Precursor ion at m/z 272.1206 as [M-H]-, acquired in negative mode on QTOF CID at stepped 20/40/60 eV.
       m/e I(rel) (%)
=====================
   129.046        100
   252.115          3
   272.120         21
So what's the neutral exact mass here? 273.1277. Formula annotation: C15H16FN3O. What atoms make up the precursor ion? C15H15FN3O-. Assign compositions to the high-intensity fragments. 252.115 C15H14N3O-, 129.046 C8H5N2-. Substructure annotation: amide, pyridine. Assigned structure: O=C(NCCC1(F)CCC1)c1ccnc2ccncc12.
